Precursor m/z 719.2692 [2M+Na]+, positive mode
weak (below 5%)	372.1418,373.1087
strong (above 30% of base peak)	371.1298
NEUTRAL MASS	348.1398
FORMULA	C17H18F2N4O2
INSTRUMENT	Bruker timsTOF Pro 2
COLLISION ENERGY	20 eV
CCS	272.3
